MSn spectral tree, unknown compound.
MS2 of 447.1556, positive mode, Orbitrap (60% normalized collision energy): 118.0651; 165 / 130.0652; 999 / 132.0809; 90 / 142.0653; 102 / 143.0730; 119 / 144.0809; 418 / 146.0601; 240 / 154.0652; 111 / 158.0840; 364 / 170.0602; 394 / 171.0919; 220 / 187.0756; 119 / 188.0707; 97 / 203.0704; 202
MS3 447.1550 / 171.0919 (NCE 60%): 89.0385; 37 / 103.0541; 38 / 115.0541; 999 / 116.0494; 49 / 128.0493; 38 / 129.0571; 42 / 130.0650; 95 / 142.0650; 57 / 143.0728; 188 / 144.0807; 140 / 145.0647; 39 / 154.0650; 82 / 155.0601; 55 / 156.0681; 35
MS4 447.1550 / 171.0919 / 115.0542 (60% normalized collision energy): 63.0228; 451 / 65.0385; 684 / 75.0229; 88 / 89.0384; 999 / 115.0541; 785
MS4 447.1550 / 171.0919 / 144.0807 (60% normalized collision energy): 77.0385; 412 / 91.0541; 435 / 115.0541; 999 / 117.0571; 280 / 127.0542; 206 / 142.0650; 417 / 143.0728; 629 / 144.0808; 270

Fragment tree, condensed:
C25H23N2O6+, minus C14H12O6 gives C11H11N2+, minus C2H4N2 gives C9H7+
C25H23N2O6+, minus C14H12O6 gives C11H11N2+, minus CHN gives C10H10N+
Ion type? [M+H]+
Formula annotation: C25H22N2O6
Class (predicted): Amino acids, peptides, and analogues
Structure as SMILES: O=C(COc1ccc2c3c(c(=O)oc2c1)CCC3)NC(Cc1c[nH]c2ccccc12)C(=O)O
